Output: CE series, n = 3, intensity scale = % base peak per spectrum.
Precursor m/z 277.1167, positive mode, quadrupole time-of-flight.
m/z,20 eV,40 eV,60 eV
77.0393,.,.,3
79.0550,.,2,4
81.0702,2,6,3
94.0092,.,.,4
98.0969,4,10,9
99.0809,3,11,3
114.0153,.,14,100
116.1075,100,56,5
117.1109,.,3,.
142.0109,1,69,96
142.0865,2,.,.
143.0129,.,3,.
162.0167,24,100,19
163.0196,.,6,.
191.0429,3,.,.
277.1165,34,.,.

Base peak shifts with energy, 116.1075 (C6H14NO+) first, then 114.0153 (C5H2F2N+) at the top of the ramp.
- which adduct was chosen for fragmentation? [M+H]+
- MS2 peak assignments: 162.0167 C6H3F3NO+, 116.1075 C6H14NO+, 114.0153 C5H2F2N+, 99.0809 C6H11O+
- Best-fit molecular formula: C12H15F3N2O2
- Predicted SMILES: C(CC1CCOC1)NC(=O)c1ccc(C(F)(F)F)[nH]1
